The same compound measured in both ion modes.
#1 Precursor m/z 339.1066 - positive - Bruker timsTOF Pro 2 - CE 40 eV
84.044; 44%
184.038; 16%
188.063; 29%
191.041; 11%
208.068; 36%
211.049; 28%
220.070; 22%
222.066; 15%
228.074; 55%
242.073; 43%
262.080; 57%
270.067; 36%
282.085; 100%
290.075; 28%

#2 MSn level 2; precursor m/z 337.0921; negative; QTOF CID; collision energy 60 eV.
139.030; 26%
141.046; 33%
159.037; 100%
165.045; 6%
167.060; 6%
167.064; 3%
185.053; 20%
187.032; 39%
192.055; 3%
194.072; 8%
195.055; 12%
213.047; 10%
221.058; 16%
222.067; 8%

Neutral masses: 338.0993 from 339.1066 as [M+H]+, 338.0994 from 337.0921 as [M-H]-.
Formula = C15H13F3N4O2
Fragments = from the [M-H]- precursor, 222.067 C13H8N3O-, 195.055 C12H7N2O-, 194.072 C12H8N3-, 192.055 C12H6N3-, 139.030 C9H3N2-
Smiles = O=C1CC(C(=O)Nc2cnn(-c3ccccc3)c2C(F)(F)F)CN1
